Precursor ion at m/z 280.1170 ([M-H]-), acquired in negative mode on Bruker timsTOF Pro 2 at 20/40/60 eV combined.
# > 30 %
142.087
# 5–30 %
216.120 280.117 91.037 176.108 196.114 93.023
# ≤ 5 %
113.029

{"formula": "C12H18F3NO3", "smiles": "CC(CC(=O)N1CCCCC1CC(=O)O)C(F)(F)F"}
